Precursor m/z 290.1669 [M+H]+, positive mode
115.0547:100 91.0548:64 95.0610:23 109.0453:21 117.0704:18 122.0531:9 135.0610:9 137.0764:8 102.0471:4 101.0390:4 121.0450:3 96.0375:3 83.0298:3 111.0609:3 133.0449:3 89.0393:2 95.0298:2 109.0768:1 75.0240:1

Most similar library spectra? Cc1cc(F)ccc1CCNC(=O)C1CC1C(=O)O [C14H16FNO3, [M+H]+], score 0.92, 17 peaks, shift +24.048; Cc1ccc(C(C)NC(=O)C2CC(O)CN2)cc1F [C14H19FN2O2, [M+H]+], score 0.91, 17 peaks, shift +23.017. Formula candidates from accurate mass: C16H20FN3O (+2.0 ppm), C14H25FNO2P (-3.7 ppm), C13H24FN3OS (-9.6 ppm); 13 CHNOPSFCl formulas within 10 ppm. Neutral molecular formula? C16H20FN3O. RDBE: 8. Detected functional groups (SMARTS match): amide, benzene ring, pyrazole, aryl fluoride. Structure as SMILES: Cc1ccc(C(C)NC(=O)CCc2cnn(C)c2)cc1F. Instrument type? Bruker timsTOF Pro 2. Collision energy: 60 eV. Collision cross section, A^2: 165.3.
